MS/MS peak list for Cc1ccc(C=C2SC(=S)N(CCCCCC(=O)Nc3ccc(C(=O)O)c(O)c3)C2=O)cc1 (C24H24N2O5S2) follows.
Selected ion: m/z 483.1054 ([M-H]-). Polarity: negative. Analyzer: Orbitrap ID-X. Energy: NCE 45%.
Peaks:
57.9752 [100%] (CNS-)
115.0549 [27%] (C9H7-)
134.0244 [23%] (C7H4NO2-)
175.0218 [9%]
240.0846 [8%] (C15H14NS-)
245.0746 [9%] (C13H13N2OS-)
247.1083 [9%] (C13H15N2O3-)
263.0852 [30%] (C13H15N2O2S-)
